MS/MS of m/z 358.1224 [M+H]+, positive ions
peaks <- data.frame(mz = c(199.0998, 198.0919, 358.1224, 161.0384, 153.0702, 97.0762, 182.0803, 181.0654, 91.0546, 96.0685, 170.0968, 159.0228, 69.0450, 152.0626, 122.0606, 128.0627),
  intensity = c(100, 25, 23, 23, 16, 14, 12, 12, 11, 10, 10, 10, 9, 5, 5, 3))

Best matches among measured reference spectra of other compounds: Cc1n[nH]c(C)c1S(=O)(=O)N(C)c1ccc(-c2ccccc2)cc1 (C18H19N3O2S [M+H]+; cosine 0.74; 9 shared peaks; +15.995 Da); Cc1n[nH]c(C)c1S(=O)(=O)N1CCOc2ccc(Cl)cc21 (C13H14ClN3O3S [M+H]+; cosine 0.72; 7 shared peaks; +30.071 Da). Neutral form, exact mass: 357.1147. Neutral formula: C18H19N3O3S. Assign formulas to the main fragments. 199.0998 C13H13NO+, 198.0919 C13H12NO+, 161.0384 C13H5+, 153.0702 C12H9+, 97.0762 C5H9N2+. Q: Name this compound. N-(5-benzyl-2-hydroxyphenyl)-1-ethyl-1H-pyrazole-4-sulfonamide. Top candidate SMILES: CCn1cc(S(=O)(=O)Nc2cc(Cc3ccccc3)ccc2O)cn1. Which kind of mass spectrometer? Bruker timsTOF Pro 2. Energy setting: 20/40/60 eV combined. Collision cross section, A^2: 176.2.
